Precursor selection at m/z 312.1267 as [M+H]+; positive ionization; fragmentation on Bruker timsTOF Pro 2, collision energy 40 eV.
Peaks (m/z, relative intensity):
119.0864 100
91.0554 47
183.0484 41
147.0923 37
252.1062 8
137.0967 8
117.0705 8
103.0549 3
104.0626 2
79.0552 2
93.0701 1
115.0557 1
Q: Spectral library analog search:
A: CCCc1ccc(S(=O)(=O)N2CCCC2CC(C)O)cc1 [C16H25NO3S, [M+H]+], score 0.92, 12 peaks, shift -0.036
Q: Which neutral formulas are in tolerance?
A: C13H15F2N5O2 (+0.1 ppm), C15H21NO4S (+0.9 ppm), C7H17F4N5O4 (-7.2 ppm), C11H14F5N5 (+8.0 ppm); 36 CHNOPSFCl formulas within 10 ppm
Q: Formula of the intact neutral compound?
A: C15H21NO4S
Q: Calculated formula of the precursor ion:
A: C15H22NO4S+
Q: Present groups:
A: carboxylic acid; sulfonamide; benzene ring; pyrrolidine
Q: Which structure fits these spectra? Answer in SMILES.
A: O=C(O)CC1CCCN1S(=O)(=O)c1ccc(C(C)C)cc1
